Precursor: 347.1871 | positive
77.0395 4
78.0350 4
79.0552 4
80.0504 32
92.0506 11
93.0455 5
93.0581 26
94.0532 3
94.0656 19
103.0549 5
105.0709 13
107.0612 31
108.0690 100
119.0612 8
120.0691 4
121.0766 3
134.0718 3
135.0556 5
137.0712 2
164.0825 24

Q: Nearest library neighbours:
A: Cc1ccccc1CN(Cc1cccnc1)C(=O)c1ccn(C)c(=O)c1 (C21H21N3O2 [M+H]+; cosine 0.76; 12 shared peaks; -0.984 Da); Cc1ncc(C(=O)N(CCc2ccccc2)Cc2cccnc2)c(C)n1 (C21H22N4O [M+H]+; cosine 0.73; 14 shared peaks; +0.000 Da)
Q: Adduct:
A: [M+H]+
Q: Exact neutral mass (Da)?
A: 346.1794
Q: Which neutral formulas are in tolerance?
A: C21H22N4O (+1.3 ppm), C11H20F2N10O (+2.5 ppm), C19H27N2O2P (-3.4 ppm), C11H28FN4O5P (+4.9 ppm), C14H19FN10 (+5.8 ppm); 44 CHNOPSFCl formulas within 10 ppm
Q: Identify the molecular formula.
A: C21H22N4O
Q: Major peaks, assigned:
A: 164.0825 C8H10N3O+, 108.0690 C6H8N2+, 107.0612 C6H7N2+, 93.0581 C6H7N+, 80.0504 C5H6N+
Q: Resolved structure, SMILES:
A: CNc1cc(C(=O)N(CCc2ccccc2)Cc2cccnc2)ccn1
Q: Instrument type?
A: Bruker timsTOF Pro 2
Q: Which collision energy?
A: 60 eV
Q: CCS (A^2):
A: 185.1
